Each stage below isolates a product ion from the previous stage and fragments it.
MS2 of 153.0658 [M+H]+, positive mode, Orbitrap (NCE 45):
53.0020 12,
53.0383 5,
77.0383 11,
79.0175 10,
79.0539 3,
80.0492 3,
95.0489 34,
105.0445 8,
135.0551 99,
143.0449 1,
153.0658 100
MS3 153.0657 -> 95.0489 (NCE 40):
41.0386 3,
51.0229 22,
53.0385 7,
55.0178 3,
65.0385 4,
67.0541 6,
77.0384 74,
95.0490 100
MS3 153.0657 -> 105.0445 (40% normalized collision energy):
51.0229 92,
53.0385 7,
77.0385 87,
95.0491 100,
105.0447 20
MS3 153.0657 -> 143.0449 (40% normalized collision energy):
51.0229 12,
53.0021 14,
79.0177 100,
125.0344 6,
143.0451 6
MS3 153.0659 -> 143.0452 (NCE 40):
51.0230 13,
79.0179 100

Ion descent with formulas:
C7H9N2O2+ -(CH2N2O)-> C6H7O+
C7H9N2O2+ -(CH4O2)-> C6H5N2+
Q: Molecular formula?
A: C7H8N2O2
Q: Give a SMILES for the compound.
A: O=C(O)c1cc2n(n1)CCC2
